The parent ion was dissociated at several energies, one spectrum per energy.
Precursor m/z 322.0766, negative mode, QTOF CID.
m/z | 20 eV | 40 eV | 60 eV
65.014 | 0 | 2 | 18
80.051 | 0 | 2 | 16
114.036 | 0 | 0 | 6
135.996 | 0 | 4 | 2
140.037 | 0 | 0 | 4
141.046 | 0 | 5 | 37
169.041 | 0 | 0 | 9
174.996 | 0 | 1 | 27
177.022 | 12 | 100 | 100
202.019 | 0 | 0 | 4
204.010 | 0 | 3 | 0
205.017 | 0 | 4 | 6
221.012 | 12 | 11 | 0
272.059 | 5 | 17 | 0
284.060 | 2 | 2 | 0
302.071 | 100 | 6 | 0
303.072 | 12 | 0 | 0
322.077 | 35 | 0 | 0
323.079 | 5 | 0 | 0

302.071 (C15H13ClN3O2-) is most intense at low collision energy but is overtaken by 177.022 (C9H6ClN2-) at high collision energy.
ADDUCT	[M-H]-
FRAGMENTS	302.071 C15H13ClN3O2-, 272.059 C14H11ClN3O-, 177.022 C9H6ClN2-, 141.046 C9H5N2-, 80.051 C5H6N-, 65.014 C3HN2-
FORMULA	C15H15ClFN3O2
SMILES	O=C(c1cc(-c2ccccc2Cl)[nH]n1)N1CC(F)CC1CO
NAME	[(2S,4S)-1-[5-(2-chlorophenyl)-1H-pyrazole-3-carbonyl]-4-fluoropyrrolidin-2-yl]methanol
